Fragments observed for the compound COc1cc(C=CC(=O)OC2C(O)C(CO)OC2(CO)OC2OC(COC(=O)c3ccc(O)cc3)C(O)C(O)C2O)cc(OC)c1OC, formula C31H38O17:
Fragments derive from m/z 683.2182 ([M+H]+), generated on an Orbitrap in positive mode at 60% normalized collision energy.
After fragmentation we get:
95.049 (6), 102.046 (5), 121.028 (45), 135.044 (4), 139.039 (5), 147.044 (12), 162.067 (13), 163.039 (12), 175.039 (5), 178.062 (11), 189.054 (4), 190.062 (46), 191.034 (13), 193.086 (33), 206.057 (16), 221.081 (100)
